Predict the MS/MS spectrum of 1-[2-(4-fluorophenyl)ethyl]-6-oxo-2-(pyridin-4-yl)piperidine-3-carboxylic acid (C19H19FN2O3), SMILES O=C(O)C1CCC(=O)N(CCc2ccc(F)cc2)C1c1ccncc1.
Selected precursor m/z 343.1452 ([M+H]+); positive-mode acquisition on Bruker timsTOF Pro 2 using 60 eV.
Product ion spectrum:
77.0389 = 11 "C6H5+"; 80.0498 = 100 "C5H6N+"; 93.0574 = 15 "C6H7N+"; 103.0547 = 35 "C8H7+"; 106.0653 = 14 "C7H8N+"; 107.0609 = 7 "C6H7N2+"; 119.0603 = 10 "C7H7N2+"; 123.0610 = 32 "C8H8F+"; 130.0659 = 9; 132.0809 = 10 "C9H10N+"; 147.0925 = 11; 175.0873 = 46
CCS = 178.2
